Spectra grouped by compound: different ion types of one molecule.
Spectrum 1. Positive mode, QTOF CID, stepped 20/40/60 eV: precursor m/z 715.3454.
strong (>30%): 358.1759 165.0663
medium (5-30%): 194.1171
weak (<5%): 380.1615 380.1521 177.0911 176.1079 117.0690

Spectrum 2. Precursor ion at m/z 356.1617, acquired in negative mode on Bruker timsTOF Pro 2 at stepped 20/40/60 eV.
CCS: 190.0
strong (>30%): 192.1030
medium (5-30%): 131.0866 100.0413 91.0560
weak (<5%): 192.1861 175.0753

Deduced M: 357.1691 from 715.3454 as [2M+H]+, 357.1690 from 356.1617 as [M-H]-.
Question: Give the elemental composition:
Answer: C19H23N3O4
Question: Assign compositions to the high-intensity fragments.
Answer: from the [2M+H]+ precursor, 358.1759 C19H24N3O4+, 194.1171 C11H16NO2+, 165.0663 C8H9N2O2+
Question: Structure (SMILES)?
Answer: Cc1cc(=O)n(C)cc1NC(=O)NC(CCC(=O)O)Cc1ccccc1
